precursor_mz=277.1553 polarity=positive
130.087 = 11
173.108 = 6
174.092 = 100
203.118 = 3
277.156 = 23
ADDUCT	[M+H]+
NEUTRAL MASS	276.1474
FORMULA	C15H20N2O3
PRECURSOR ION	C15H21N2O3+
FRAGMENTS	174.092 C11H12NO+; 173.108 C11H13N2+; 130.087 C6H12NO2+
GROUPS	amide; lactam; benzene ring
SMILES	CCOCC(=O)NCCN1CCc2ccccc2C1=O
NAME	2-ethoxy-N-[2-(1-oxo-1,2,3,4-tetrahydroisoquinolin-2-yl)ethyl]acetamide
INSTRUMENT	Bruker timsTOF Pro 2
COLLISION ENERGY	20 eV
CCS	164.8
